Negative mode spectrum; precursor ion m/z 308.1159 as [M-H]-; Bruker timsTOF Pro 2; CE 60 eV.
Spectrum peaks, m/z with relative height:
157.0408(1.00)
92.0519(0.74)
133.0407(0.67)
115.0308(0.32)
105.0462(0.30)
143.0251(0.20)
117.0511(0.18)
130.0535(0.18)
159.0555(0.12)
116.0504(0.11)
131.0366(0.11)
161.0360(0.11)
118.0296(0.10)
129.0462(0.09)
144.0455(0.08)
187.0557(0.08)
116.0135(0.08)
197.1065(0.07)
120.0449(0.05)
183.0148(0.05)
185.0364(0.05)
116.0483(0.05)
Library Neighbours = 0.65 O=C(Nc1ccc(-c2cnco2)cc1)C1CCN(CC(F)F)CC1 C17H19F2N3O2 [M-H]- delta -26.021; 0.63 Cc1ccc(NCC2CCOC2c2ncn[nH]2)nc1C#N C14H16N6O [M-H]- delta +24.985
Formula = C16H15N5O2
Precursor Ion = C16H14N5O2-
Smiles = Cc1cncc(C(=O)Nc2ccc(-n3cc(CO)nn3)cc2)c1
